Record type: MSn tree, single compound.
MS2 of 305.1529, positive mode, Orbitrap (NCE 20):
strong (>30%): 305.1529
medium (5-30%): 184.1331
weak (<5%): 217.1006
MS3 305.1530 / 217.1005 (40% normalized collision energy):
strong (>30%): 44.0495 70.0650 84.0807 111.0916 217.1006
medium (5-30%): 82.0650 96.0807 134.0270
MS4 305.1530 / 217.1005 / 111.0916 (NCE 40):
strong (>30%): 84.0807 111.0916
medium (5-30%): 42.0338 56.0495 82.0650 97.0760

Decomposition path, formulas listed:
C13H25N2O4S+, minus C4H8O2 gives C9H17N2O2S+, minus C3H6O2S gives C6H11N2+
Anyone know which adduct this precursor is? [M+H]+. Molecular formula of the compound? C13H24N2O4S. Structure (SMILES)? O=S(=O)(NC1CCCN(CC2COCCO2)C1)C1CC1.
